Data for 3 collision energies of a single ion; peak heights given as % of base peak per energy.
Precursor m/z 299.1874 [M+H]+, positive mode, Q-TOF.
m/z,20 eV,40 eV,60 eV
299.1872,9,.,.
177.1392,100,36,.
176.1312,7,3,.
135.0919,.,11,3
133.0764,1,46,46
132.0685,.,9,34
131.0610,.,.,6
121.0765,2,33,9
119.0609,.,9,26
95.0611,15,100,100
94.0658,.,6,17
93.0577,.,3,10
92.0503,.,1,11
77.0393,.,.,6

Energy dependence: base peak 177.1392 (C11H17N2+) at low CE -> 95.0611 (C5H7N2+) at high CE.
1. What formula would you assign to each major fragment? 177.1392 C11H17N2+; 135.0919 C8H11N2+; 133.0764 C8H9N2+; 132.0685 C8H8N2+; 121.0765 C7H9N2+; 119.0609 C7H7N2+; 95.0611 C5H7N2+; 94.0658 C6H8N+
2. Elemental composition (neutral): C17H22N4O
3. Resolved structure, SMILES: CC(C)C1CN(C(=O)Cc2cnn(C)c2)c2ccccc2N1
